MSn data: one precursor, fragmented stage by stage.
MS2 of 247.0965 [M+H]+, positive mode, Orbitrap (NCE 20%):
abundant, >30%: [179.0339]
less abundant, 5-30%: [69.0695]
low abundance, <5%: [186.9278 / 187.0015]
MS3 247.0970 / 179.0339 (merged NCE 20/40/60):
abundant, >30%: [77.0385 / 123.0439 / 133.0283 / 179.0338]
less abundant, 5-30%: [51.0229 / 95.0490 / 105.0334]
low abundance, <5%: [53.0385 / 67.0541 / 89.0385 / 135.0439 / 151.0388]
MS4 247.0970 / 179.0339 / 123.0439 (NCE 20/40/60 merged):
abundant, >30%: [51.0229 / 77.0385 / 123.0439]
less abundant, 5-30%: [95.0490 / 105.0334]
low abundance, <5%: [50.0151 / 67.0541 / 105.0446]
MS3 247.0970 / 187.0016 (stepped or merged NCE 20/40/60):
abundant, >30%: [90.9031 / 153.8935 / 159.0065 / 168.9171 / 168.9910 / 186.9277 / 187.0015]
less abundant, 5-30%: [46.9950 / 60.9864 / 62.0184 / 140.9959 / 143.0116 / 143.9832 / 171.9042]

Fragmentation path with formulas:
C14H15O4+, minus C5H8 gives C9H7O4+, minus C2O2 gives C7H7O2+
C14H15O4+, minus C4H12 gives C10H3O4+
Which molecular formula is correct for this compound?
C14H14O4
Class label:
Coumarins and derivatives
Which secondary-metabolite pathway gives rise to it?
Shikimates and Phenylpropanoids > Coumarins > Simple coumarins
Molecular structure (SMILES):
CC(C)=CCOc1cc2oc(=O)ccc2cc1O
Name:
Prenyletin
Taxa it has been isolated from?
Pterocaulon polystachyum, Haplopappus multifolius, Bupleurum fruticosum, Viguiera robusta and 1 more
